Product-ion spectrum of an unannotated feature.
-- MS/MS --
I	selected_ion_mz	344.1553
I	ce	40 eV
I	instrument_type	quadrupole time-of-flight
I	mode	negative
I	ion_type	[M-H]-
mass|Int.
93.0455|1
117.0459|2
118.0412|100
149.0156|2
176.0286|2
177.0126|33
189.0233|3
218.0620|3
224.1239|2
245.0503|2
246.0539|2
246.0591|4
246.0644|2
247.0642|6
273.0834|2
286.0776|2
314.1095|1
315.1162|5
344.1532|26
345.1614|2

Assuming [M-H]-, subtracting the adduct gives 344.1553 + 1.0073 = 345.1626 Da for the neutral.
Mass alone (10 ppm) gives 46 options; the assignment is C17H23N5OS, error +0.7 ppm, RDBE 9.
Reading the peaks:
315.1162 C15H17N5OS-, loss of C2H5
247.0642 C11H11N4OS-, loss of C6H11N
246.0591 C11H10N4OS-, loss of C6H12N
177.0126 C8H5N2OS-, loss of C9H17N3
Output: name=N-ethyl-N-(1-ethylpyrrolidin-3-yl)-2-[(pyridin-2-yl)amino]-1,3-thiazole-4-carboxamide; formula=C17H23N5OS; smiles=C1CN(CC)CC1N(CC)C(=O)c1csc(Nc2ccccn2)n1
